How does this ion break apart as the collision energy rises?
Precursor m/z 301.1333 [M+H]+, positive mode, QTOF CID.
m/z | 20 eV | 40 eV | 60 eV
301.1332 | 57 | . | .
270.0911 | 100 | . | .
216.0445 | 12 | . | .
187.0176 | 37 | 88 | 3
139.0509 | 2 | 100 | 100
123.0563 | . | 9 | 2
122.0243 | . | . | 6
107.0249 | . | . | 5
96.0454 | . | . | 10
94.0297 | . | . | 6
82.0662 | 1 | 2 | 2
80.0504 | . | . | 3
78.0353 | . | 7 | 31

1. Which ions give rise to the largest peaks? 270.0911 C11H16N3O3S+, 216.0445 C7H10N3O3S+, 187.0176 C6H7N2O3S+, 78.0353 C5H4N+
2. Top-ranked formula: C12H20N4O3S
3. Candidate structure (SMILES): c1(C(N)=O)cc(S(=O)(=O)N2CCCC(NC)C2)cn1C
